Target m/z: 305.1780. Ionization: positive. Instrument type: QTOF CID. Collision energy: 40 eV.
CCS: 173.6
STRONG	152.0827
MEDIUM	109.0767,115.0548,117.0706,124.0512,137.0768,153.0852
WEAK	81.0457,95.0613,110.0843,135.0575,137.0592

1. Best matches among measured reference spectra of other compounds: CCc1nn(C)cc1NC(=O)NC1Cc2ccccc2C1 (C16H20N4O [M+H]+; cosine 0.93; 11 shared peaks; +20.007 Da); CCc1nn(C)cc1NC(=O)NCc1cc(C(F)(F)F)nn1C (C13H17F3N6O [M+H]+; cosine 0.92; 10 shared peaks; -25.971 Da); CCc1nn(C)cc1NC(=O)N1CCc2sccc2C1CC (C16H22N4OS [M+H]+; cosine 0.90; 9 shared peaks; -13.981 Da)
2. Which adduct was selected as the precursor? [M+H]+
3. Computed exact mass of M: 304.1699
4. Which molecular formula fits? C16H21FN4O
5. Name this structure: 3-(3-ethyl-1-methyl-1H-pyrazol-4-yl)-1-[(1R)-1-(3-fluoro-4-methylphenyl)ethyl]urea
6. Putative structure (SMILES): CCc1nn(C)cc1NC(=O)NC(C)c1ccc(C)c(F)c1
